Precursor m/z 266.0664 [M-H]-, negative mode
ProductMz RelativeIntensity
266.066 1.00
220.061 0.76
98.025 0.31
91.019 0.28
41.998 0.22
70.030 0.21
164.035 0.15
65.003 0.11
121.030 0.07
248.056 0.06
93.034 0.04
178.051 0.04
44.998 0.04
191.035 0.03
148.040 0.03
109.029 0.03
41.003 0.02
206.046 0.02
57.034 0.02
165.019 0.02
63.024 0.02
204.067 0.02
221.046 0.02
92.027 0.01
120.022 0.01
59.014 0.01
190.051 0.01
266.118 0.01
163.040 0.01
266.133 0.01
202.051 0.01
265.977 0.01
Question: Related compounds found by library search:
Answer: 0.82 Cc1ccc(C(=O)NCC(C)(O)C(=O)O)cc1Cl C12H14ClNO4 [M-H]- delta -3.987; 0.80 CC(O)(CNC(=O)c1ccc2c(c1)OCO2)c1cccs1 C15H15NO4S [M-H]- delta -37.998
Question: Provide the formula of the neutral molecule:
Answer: C12H13NO6
Question: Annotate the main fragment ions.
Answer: 220.061 C11H10NO4-; 164.035 C8H6NO3-; 121.030 C7H5O2-; 98.025 C4H4NO2-; 91.019 C6H3O-; 70.030 C3H4NO-; 65.003 C4HO-; 41.998 CNO-
Question: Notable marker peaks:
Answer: 41.998 = cyanate
Question: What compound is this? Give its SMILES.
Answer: CC(O)(CNC(=O)c1ccc2c(c1)OCO2)C(=O)O
Question: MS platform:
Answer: Orbitrap ID-X, MSn scans merged into one pseudo-MS2
Question: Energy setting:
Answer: stepped or merged NCE 20/30/40/60
